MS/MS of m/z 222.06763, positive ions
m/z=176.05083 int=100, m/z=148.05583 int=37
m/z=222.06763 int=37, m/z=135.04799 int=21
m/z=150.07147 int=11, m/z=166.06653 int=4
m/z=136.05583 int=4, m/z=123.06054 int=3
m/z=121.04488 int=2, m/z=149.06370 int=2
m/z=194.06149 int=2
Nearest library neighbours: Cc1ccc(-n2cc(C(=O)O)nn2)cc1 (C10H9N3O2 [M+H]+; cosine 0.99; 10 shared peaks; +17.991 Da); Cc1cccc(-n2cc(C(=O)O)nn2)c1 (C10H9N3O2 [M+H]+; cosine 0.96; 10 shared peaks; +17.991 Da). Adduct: [M+H]+. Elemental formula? C10H8FN3O2. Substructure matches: carboxylic acid, benzene ring, aryl fluoride. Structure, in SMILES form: Cc1cc(F)ccc1-n1cc(C(=O)O)nn1. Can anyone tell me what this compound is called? 1-(4-fluoro-2-methylphenyl)-1H-1,2,3-triazole-4-carboxylic acid. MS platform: Orbitrap ID-X. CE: 20% (normalized).
